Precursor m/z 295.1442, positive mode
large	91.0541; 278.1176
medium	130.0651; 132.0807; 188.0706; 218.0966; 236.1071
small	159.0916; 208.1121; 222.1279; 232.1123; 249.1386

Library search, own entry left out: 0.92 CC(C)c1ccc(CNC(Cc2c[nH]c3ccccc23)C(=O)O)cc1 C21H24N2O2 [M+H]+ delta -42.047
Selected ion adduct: [M+H]+
MolecularFormula: C18H18N2O2
Formula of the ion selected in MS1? C18H19N2O2+
What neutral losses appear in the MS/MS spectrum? H3N (ammonia) to 278.1176
Which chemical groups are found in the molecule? ester; primary amine; benzene ring; indole
Which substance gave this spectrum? L-Tryptophan benzyl ester
Report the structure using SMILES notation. NC(Cc1c[nH]c2ccccc12)C(=O)OCc1ccccc1
Instrument: Orbitrap ID-X
Collision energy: NCE 20
